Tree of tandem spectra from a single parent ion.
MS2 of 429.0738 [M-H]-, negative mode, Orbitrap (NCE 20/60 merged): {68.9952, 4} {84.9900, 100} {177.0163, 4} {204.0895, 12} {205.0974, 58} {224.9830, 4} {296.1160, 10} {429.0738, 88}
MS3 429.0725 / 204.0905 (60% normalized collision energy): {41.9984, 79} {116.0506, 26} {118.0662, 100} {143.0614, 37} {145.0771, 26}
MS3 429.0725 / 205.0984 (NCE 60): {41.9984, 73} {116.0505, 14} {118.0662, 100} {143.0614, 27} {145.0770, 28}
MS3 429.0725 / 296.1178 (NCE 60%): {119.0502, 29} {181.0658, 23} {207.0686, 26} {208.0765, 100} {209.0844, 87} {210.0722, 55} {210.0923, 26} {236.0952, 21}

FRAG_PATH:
C18H16F3N2O5S-, minus C7H4F3O3S gives C11H12N2O2-
C18H16F3N2O5S-, minus C7H3F3O3S gives C11H13N2O2-
Question: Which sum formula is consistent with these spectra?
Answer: C18H17F3N2O5S
Question: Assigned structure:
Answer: COC(=O)N1CCc2ccc(NS(=O)(=O)c3ccc(OC(F)(F)F)cc3)cc2C1
